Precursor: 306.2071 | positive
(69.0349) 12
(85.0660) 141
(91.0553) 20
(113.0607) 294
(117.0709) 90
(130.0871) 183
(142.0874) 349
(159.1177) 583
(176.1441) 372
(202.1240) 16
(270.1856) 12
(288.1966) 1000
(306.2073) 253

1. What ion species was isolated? [M+H]+
2. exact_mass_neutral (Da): 305.1991
3. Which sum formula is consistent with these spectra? C18H27NO3
4. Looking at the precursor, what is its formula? C18H28NO3+
5. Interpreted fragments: 288.1966 C18H26NO2+; 176.1441 C12H18N+; 159.1177 C12H15+; 142.0874 C7H12NO2+; 113.0607 C6H9O2+
6. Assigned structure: CC1OCCC1C(=O)NCC(C)(Cc1ccccc1)C(C)O
7. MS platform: Bruker timsTOF Pro 2
8. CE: 20 eV
9. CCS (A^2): 172.2
